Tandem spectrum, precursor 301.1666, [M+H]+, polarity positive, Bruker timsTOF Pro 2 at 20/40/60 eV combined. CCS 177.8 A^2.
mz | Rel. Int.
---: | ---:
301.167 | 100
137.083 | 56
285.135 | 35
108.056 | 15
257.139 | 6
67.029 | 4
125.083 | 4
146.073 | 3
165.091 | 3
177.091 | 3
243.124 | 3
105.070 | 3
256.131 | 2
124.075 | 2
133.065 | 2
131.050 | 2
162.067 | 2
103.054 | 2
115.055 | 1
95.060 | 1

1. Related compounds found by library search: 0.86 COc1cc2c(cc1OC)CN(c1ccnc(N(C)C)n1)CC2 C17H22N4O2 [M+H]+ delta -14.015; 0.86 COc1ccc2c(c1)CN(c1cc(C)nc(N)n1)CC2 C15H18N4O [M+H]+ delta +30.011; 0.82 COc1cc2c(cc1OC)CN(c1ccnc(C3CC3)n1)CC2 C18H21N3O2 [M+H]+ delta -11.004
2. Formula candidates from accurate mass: C11H23F3N4S (-0.8 ppm), C8H22ClFN8O (+1.4 ppm), C16H20N4O2 (+2.3 ppm); 25 CHNOPSFCl formulas within 10 ppm
3. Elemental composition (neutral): C16H20N4O2
4. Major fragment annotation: 285.135 C15H17N4O2+; 137.083 C6H9N4+; 108.056 C5H6N3+
5. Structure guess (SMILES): COc1cc2c(cc1OC)CN(c1cc(C)nc(N)n1)CC2
